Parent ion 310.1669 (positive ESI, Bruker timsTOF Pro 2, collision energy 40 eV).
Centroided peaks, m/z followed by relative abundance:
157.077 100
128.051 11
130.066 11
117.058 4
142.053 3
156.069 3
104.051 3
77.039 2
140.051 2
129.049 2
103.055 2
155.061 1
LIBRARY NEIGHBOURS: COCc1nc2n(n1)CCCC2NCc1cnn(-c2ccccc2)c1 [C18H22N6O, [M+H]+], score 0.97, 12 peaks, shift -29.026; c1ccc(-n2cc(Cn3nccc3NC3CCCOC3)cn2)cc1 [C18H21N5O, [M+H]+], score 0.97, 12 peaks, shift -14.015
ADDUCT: [M+H]+
NEUTRAL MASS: 309.1590
FORMULA: C17H19N5O
FRAGMENTS: 157.077 C10H9N2+, 156.069 C10H8N2+, 142.053 C9H6N2+, 128.051 C9H6N+
RDBE: 11
SMILES: OC1CC(NCc2cnn(-c3ccccc3)c2)C1n1cccn1
